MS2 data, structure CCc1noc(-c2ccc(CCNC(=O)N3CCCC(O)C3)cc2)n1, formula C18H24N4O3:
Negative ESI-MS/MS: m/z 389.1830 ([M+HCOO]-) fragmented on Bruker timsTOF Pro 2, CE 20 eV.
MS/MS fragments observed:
143.0821 56
158.0467 2
187.0875 100
343.1781 33
389.1829 10
CCS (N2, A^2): 200.2
